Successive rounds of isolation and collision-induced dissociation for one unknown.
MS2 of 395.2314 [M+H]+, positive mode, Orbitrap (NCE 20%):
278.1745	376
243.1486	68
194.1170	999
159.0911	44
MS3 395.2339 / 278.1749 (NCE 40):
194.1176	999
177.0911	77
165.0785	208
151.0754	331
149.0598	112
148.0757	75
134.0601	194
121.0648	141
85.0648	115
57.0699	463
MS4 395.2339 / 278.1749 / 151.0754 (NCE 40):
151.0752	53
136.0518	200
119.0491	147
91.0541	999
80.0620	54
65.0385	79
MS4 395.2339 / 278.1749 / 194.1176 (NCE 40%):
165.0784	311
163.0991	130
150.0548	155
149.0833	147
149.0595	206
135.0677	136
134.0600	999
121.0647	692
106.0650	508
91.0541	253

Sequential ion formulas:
C24H31N2O3+, minus C8H7N gives C16H24NO3+, minus C7H13NO gives C9H11O2+
C24H31N2O3+, minus C8H7N gives C16H24NO3+, minus C5H8O gives C11H16NO2+
1. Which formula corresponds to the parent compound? C24H30N2O3
2. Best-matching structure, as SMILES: CCOc1ccc(C(CNC(=O)CC(C)C)c2c[nH]c3ccccc23)cc1OC
